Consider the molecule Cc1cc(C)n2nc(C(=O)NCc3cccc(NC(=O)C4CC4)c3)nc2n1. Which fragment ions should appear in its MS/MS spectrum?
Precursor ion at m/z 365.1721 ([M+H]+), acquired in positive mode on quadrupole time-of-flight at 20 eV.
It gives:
106.066 ... 0.041; 146.060 ... 0.021; 146.097 ... 0.023; 174.092 ... 0.626; 192.089 ... 0.039
279.136 ... 0.023; 297.147 ... 1.000; 347.162 ... 0.083; 365.173 ... 0.901
CCS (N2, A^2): 185.6
